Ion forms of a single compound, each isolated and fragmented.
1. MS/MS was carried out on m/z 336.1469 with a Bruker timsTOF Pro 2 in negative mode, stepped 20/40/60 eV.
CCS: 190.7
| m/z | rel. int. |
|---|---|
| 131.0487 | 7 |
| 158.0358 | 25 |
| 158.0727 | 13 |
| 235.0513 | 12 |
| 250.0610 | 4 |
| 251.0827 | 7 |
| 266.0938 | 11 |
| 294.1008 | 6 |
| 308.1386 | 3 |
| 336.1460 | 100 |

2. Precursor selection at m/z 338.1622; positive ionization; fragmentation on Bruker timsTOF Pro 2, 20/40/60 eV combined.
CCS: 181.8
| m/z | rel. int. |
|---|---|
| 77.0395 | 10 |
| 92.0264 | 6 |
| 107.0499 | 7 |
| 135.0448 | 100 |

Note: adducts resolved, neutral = 337.1542 from 336.1469 as [M-H]-; 337.1549 from 338.1622 as [M+H]+.
1. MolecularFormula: C18H19N5O2
2. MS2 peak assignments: from the [M+H]+ precursor, 135.0448 C8H7O2+, 107.0499 C7H7O+, 77.0395 C6H5+
3. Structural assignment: COc1ccc(C(=O)Nc2ccccc2-c2nnnn2C(C)C)cc1
4. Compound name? 4-methoxy-N-{2-[1-(propan-2-yl)-1H-1,2,3,4-tetrazol-5-yl]phenyl}benzamide
